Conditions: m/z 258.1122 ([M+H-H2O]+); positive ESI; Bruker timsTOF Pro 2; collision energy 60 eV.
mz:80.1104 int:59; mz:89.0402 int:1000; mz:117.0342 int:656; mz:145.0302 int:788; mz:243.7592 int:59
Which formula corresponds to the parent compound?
C15H17NO4
What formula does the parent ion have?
C15H16NO3+
Which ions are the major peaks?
145.0302 C9H5O2+; 117.0342 C8H5O+; 89.0402 C7H5+
Enter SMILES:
COc1ccc(CNC(=O)C2CC=CC2)cc1C(=O)O
